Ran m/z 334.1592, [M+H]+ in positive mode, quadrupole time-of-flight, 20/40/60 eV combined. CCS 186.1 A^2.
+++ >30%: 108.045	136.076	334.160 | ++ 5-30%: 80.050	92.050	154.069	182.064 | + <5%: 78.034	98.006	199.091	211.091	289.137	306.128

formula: C17H23N3O2S
smiles: n1cccc(CNC(=O)Cc2csc(C(C)(C)C)n2)c1OCC
